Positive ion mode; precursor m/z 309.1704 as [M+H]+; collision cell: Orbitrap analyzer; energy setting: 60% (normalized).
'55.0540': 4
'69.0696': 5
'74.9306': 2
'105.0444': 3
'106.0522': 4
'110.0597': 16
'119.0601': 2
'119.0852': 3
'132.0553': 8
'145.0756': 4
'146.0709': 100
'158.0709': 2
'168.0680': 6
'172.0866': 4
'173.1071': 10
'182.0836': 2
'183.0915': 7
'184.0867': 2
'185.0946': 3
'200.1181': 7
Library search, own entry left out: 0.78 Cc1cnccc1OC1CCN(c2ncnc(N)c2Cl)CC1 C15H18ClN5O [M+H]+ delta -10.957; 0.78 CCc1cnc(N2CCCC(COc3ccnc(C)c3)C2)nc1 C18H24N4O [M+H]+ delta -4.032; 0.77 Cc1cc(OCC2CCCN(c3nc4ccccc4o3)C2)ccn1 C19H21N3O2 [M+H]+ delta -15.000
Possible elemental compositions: C10H24N6O3S (+0.2 ppm), C18H20N4O (-1.9 ppm), C15H26F2O2S (+3.1 ppm), C15H29FOS2 (-4.1 ppm); 12 CHNOPSFCl formulas within 5 ppm
Which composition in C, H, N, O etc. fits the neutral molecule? C18H20N4O
Can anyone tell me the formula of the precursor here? C18H21N4O+
Fragment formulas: 200.1181 C12H14N3+; 173.1071 C11H13N2+; 146.0709 C8H8N3+; 132.0553 C7H6N3+; 110.0597 C6H8NO+
SMILES: Cc1cc(OCC2CCCN(c3cccnc3C#N)C2)ccn1
